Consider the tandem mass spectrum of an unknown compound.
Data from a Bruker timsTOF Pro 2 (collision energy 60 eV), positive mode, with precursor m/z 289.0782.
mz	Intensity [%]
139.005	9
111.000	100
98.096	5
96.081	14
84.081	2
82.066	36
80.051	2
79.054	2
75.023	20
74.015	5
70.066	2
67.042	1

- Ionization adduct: [M+H]+
- Calc. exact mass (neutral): 288.0699
- Provide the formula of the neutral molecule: C12H17ClN2O2S
- how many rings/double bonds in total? 5
- SMILES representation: O=S(=O)(NCC1CCCNC1)c1ccccc1Cl
- What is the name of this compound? 2-chloro-N-[(piperidin-3-yl)methyl]benzene-1-sulfonamide
